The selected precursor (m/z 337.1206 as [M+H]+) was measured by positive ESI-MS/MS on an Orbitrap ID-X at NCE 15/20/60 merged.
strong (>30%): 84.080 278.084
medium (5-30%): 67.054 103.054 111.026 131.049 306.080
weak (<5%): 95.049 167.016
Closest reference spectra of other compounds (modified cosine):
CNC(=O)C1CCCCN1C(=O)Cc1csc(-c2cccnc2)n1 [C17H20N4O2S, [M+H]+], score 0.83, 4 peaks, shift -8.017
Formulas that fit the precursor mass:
C17H21FN2S2 (+0.9 ppm), C19H16F4O (-1.2 ppm), C16H20N2O4S (-3.1 ppm), C16H26ClFS2 (-4.5 ppm); 40 CHNOPSFCl formulas within 5 ppm
Which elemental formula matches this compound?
C16H20N2O4S
Give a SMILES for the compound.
C1CCC(NC(=O)C2Cc3ccccc3S2(=O)=O)(C(=O)NC)C1
